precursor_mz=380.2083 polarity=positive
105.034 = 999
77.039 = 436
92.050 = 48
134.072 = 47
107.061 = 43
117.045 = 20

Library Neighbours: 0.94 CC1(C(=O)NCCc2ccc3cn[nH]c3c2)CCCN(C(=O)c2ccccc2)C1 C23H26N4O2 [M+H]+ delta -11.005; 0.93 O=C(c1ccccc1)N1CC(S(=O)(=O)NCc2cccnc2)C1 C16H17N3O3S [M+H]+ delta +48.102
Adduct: [M+H]+
Formula: C21H25N5O2
Fragments: 134.072 C7H8N3+, 107.061 C6H7N2+, 105.034 C7H5O+, 92.050 C6H6N+, 77.039 C6H5+
Groups: amide; benzene ring; piperidine; pyrimidine
Smiles: CC1(C(=O)N2CCc3nc(N)ncc3C2)CCCN(C(=O)c2ccccc2)C1
Instrument: Bruker timsTOF Pro 2
Collision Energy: 60 eV
Ccs: 192.3
